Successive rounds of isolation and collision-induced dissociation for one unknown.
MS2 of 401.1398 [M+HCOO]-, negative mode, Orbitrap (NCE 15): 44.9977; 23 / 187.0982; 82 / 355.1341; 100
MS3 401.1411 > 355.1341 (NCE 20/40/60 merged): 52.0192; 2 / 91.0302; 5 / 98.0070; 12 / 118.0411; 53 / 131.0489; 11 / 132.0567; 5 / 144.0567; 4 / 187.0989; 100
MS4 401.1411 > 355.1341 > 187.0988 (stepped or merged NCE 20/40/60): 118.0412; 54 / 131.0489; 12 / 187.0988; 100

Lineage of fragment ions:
C18H21N6O3S- -(CH2O2)-> C17H19N6OS- -(C7H8N2OS)-> C10H11N4-
Candidate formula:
C17H20N6OS
So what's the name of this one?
4-(5-cyanopyridin-2-yl)-N-[1-(4-methyl-1,3-thiazol-2-yl)ethyl]piperazine-1-carboxamide
Connectivity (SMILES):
Cc1csc(C(C)NC(=O)N2CCN(c3ccc(C#N)cn3)CC2)n1
